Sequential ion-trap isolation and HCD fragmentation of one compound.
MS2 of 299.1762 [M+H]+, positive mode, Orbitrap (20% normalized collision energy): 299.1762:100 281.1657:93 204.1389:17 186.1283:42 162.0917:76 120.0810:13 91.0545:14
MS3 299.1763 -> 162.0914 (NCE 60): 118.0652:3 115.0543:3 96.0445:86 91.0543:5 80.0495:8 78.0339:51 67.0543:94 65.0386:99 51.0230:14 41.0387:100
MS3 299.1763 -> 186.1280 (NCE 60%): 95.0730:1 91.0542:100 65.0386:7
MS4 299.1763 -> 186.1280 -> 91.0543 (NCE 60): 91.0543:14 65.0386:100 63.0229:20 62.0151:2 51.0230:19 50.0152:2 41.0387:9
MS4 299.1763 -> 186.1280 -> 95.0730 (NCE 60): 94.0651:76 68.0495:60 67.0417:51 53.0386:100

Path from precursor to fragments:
C18H23N2O2+ -(C8H11NO)-> C10H12NO+
C18H23N2O2+ -(C5H7NO2)-> C13H16N+ -(C6H9N)-> C7H7+
C18H23N2O2+ -(C5H7NO2)-> C13H16N+ -(C7H7)-> C6H9N+
Which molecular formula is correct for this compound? C18H22N2O2
Write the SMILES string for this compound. O=c1ccccn1CC1(O)CCN(Cc2ccccc2)CC1
